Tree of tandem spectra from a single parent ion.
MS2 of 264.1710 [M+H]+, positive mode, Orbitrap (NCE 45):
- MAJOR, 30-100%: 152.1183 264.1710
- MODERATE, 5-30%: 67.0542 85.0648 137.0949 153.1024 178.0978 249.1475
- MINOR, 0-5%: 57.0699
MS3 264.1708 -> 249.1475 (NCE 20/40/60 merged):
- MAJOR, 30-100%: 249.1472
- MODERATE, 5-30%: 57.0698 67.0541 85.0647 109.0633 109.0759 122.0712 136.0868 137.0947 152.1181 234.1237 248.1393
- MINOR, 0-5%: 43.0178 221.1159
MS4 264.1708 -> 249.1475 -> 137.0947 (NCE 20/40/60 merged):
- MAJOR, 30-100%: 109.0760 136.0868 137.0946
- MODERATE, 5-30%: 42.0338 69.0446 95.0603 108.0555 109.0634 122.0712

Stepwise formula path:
C14H22N3O2+ -(CH3)-> C13H19N3O2+ -(C6H8O2)-> C7H11N3+
{"formula": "C14H21N3O2", "smiles": "CC(C)(C)c1ncc(NC(=O)C2CCOCC2)cn1"}
